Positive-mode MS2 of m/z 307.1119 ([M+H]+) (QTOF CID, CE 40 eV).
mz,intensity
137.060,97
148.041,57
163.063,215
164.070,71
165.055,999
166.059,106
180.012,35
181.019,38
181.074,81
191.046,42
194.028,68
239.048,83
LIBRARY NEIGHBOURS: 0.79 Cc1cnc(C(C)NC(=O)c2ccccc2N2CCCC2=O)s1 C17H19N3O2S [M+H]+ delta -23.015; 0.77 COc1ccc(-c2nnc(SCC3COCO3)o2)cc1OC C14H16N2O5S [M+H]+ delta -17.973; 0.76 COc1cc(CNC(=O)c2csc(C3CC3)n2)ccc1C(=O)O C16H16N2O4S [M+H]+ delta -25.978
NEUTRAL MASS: 306.1038
FORMULA: C15H18N2O3S
SMILES: COc1ccc(-c2nnc(SC3CCCC3)o2)cc1OC
